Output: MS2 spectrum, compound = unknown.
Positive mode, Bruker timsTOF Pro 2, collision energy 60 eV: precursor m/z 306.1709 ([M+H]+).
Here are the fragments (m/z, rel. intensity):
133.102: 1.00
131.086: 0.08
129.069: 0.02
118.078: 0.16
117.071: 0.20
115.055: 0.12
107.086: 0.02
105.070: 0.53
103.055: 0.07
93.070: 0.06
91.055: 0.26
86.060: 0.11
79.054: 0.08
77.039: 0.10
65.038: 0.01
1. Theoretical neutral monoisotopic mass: 305.1627
2. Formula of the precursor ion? C17H24NO4+
3. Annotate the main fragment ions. 133.102 C10H13+, 105.070 C8H9+, 91.055 C7H7+
4. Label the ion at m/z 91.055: C7H7+
5. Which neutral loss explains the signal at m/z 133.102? C7H11NO4
6. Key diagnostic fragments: 91.055 = benzyl/tropylium, 77.039 = phenyl
7. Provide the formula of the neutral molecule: C17H23NO4
8. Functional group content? ester, amide, methoxy, benzene ring, morpholine
9. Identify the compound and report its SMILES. C1C(C(=O)OC)OCCN1C(=O)Cc1c(C)cc(C)cc1C
10. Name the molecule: methyl 4-[2-(2,4,6-trimethylphenyl)acetyl]morpholine-2-carboxylate
